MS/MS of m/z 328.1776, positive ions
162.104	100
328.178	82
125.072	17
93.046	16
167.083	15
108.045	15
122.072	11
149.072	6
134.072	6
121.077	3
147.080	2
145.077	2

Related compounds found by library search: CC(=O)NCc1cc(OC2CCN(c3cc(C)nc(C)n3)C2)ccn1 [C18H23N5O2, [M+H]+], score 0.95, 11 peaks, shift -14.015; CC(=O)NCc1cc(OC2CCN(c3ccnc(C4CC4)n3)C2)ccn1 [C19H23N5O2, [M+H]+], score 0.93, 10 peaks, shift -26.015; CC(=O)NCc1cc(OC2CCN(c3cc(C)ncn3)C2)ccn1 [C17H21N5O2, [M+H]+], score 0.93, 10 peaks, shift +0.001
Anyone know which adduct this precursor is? [M+H]+
Based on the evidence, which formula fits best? C17H21N5O2
Precursor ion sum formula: C17H22N5O2+
Formula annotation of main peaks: 167.083 C8H11N2O2+; 162.104 C9H12N3+; 125.072 C6H9N2O+; 108.045 C6H6NO+; 93.046 C5H5N2+
What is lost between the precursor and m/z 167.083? C9H11N3
Give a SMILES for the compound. CC(=O)NCc1cc(OC2CCN(c3ccnc(C)n3)C2)ccn1
Which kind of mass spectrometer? Bruker timsTOF Pro 2
Collision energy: stepped 20/40/60 eV
CCS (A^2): 166.5
